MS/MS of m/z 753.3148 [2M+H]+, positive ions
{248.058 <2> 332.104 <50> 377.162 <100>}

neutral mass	376.1535
formula	C21H20N4O3
groups	amide, benzene ring
smiles	N(C)(C)C(=O)c1ccc(-c2noc(-c3ccc(C(=O)NC4CC4)cc3)n2)cc1
name	4-{5-[4-(cyclopropylcarbamoyl)phenyl]-1,2,4-oxadiazol-3-yl}-N,N-dimethylbenzamide
instrument	Bruker timsTOF Pro 2
collision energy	60 eV
ccs	278.6
